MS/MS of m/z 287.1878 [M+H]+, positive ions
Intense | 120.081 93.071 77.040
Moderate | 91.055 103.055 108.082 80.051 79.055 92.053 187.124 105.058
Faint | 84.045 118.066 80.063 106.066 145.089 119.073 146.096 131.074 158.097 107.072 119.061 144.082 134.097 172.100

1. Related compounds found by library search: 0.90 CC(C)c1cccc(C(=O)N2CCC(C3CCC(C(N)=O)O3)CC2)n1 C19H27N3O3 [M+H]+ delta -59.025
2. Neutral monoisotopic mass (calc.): 286.1794
3. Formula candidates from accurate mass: C16H22N4O (+4.1 ppm), C11H22F4N4 (+8.6 ppm), C9H19FN10 (+9.5 ppm); 11 CHNOPSFCl formulas within 10 ppm
4. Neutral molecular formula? C16H22N4O
5. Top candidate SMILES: COC1CC(c2ncc[nH]2)N(Cc2cc(C)cc(C)n2)C1
6. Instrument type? Bruker timsTOF Pro 2
7. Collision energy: 60 eV
8. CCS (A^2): 165.9
